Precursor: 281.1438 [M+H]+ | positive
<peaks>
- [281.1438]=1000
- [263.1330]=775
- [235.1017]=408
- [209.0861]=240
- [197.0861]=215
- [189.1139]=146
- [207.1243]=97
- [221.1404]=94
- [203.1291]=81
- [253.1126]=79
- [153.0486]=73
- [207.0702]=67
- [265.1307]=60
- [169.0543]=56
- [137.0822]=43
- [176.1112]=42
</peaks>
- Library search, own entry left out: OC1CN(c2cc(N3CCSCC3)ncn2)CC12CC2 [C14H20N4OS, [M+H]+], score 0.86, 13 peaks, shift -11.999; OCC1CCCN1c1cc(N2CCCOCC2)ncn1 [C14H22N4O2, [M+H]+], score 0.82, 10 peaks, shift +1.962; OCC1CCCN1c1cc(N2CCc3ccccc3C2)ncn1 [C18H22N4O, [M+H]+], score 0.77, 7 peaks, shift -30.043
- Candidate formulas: C13H26ClO2P (+2.2 ppm), C13H20N4OS (+2.6 ppm), C9H20N4O6 (-6.3 ppm), C15H18F2N2O (-7.8 ppm); 18 CHNOPSFCl formulas within 10 ppm
- Provide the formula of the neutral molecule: C13H20N4OS
- Fragmentation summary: 263.1330 C13H19N4S+; 235.1017 C11H15N4S+; 221.1404 C11H17N4O+; 209.0861 C9H13N4S+; 207.1243 C10H15N4O+; 203.1291 C11H15N4+; 197.0861 C8H13N4S+; 189.1139 C10H13N4+
- Which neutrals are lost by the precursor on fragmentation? H2O (water) to 263.1330
- Annotated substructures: alcohol, thioether, pyrrolidine, pyrimidine
- Write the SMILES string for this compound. N1(c2cc(N3CCCC3CO)ncn2)CCSCC1
- Instrument: Bruker timsTOF Pro 2
- Energy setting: 40 eV
- CCS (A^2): 166.8
